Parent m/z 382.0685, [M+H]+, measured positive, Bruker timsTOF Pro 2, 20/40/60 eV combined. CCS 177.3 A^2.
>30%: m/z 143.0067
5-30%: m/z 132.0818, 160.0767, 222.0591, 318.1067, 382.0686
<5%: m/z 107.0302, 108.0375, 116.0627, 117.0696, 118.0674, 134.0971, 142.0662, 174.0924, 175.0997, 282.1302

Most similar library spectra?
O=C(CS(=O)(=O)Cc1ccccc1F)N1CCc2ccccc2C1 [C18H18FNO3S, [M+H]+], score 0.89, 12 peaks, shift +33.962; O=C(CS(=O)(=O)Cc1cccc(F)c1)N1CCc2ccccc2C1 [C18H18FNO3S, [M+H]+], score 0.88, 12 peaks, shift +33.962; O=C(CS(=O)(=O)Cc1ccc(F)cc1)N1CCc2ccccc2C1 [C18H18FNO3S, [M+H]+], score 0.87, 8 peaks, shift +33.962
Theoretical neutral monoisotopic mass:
381.0602
Formula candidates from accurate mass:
C19H12F5NS (+0.4 ppm), C18H17ClFNO3S (+2.8 ppm), C24H12FNOS (-3.0 ppm), C19H9F6NO (+6.3 ppm), C16H11N7O3S (-8.4 ppm); 167 CHNOPSFCl formulas within 10 ppm
MolecularFormula:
C18H17ClFNO3S
Formula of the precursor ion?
C18H18ClFNO3S+
Structure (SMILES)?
O=C(CS(=O)(=O)Cc1c(F)cccc1Cl)N1CCc2ccccc2C1
